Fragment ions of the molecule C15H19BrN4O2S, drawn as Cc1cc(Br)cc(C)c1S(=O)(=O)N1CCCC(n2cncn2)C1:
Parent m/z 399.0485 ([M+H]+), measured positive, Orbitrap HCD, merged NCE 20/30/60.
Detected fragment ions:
Large (>30%):
104.062 182.980 330.016
Medium (5-30%):
82.065 103.054 200.991 210.987 246.942 275.969 399.048
Small (<5%):
68.049 78.046 83.073
